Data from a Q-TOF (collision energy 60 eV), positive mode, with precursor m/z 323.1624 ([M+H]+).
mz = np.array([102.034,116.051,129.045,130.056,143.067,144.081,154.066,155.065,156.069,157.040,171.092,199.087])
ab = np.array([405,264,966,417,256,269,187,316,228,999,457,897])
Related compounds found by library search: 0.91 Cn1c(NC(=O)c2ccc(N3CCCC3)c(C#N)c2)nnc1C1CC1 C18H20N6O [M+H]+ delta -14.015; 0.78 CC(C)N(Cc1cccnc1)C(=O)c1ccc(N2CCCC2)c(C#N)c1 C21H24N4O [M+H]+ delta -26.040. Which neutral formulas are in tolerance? C14H27O6P (+1.9 ppm), C17H18N6O (+2.8 ppm), C22H20F2 (+5.6 ppm), C8H21F3N6O4 (-7.8 ppm), C11H23ClN6O3 (+9.6 ppm); 38 CHNOPSFCl formulas within 10 ppm. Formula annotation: C17H18N6O. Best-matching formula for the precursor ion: C17H19N6O+. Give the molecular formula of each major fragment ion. 199.087 C12H11N2O+; 171.092 C11H11N2+; 157.040 C9H5N2O+; 156.069 C10H8N2+; 154.066 C11H8N+; 144.081 C10H10N+; 129.045 C8H5N2+; 102.034 C7H4N+. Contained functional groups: amide; aniline nitrogen; nitrile; benzene ring; pyrrolidine. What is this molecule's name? 3-cyano-N-(5-cyclopropyl-1H-1,2,4-triazol-3-yl)-4-(pyrrolidin-1-yl)benzamide. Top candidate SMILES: N#Cc1cc(C(=O)Nc2n[nH]c(C3CC3)n2)ccc1N1CCCC1.
